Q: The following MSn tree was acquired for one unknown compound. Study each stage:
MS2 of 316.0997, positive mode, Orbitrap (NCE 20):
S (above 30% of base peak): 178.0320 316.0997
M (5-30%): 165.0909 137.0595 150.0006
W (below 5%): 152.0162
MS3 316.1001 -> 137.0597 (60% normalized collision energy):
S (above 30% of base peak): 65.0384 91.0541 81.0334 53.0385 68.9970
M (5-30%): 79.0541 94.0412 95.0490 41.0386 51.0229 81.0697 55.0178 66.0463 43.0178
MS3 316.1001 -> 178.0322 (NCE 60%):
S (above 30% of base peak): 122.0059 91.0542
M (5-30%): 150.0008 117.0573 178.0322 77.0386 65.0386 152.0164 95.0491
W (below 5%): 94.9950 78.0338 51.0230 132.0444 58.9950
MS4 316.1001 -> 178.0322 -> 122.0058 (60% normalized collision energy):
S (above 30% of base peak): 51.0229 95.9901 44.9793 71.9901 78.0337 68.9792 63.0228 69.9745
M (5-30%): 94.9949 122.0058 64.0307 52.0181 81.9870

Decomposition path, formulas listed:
C17H18NO3S+ -(C9H9NOS)-> C8H9O2+
C17H18NO3S+ -(C8H10O2)-> C9H8NOS+ -(C3H4O)-> C6H4NS+
ADDUCT	[M+H]+
FORMULA	C17H17NO3S
NAME	2-[2-(4-Ethoxy-phenoxy)-ethylsulfanyl]-benzooxazole
SMILES	CCOc1ccc(OCCSc2nc3ccccc3o2)cc1
